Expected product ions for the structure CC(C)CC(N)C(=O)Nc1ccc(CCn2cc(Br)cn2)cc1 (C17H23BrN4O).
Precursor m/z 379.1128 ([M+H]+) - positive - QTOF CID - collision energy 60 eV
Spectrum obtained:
dominant [> 30 %]: m/z 86.097 [C5H12N+], 120.081 [C8H10N+]
intermediate [5–30 %]: m/z 91.055 [C7H7+], 103.055 [C8H7+], 118.064 [C8H8N+]
minor [≤ 5 %]: m/z 77.038 [C6H5+], 93.070 [C7H9+]
CCS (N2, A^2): 178.8
